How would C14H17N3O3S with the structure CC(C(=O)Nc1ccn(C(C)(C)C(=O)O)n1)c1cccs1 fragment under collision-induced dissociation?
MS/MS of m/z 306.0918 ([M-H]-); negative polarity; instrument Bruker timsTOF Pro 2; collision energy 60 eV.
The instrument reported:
- mz=66.0354 intensity=3
- mz=82.0413 intensity=100 ion=C3H4N3-
- mz=85.0299 intensity=4 ion=C4H5O2-
- mz=95.0250 intensity=2 ion=C4H3N2O-
- mz=96.0045 intensity=72 ion=C5H4S-
- mz=107.0616 intensity=5 ion=C6H7N2-
- mz=107.0660 intensity=2
- mz=108.0206 intensity=48 ion=C4H2N3O-
- mz=109.0113 intensity=3 ion=C6H5S-
CCS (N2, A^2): 175.6
